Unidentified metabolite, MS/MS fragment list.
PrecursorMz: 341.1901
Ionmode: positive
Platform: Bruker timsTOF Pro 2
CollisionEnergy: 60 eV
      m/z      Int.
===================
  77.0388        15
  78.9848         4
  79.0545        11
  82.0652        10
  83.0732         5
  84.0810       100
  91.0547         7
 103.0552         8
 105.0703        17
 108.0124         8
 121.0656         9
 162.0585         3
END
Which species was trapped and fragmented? [M+H]+. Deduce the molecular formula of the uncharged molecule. C17H28N2O3S. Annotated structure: C(Oc1c(C)cccc1C)C(C)NC1CCN(S(C)(=O)=O)CC1. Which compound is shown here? N-[1-(2,6-dimethylphenoxy)propan-2-yl]-1-methanesulfonylpiperidin-4-amine.
